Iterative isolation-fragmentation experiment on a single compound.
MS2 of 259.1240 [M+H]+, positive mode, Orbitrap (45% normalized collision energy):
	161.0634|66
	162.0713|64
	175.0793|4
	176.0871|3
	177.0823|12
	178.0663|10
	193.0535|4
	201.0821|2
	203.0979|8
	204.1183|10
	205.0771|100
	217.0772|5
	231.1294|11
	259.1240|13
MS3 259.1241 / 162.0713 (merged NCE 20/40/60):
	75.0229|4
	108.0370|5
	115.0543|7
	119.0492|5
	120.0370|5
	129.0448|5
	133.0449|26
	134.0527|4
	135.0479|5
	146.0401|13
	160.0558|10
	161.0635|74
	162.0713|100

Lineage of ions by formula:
C15H16FN2O+, minus C5H7NO gives C10H9FN+
{"formula": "C15H15FN2O", "smiles": "Cc1cc(C(=O)NCC2CC2)c2ccc(F)cc2n1"}
